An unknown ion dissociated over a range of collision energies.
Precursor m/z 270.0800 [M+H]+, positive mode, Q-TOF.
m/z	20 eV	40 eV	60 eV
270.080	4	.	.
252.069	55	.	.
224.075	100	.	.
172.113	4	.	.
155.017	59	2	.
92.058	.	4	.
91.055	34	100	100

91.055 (C7H7+) becomes the base peak at high energy, while 224.075 (C11H14NO2S+) holds that role at low energy.
Fragments: 252.069 C12H14NO3S+; 224.075 C11H14NO2S+; 155.017 C7H7O2S+; 91.055 C7H7+
Formula: C12H15NO4S
Smiles: Cc1cccc(S(=O)(=O)N2CCC(C(=O)O)C2)c1
